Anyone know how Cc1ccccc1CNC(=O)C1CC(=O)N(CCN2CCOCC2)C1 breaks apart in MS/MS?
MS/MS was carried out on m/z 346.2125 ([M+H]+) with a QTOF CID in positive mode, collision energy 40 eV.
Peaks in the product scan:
82.065; 0.036
105.070; 0.526
110.061; 0.451
114.092; 0.052
126.055; 0.025
259.145; 1.000
346.212; 0.039
